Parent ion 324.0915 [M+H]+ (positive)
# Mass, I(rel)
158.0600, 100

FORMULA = C16H13N5OS
FRAGMENTS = 158.0600 C10H8NO+
SMILES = Cn1ccc2c(C(=O)Nc3cn[nH]c3-c3nccs3)cccc21
INSTRUMENT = Orbitrap ID-X
COLLISION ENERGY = 30% (normalized)
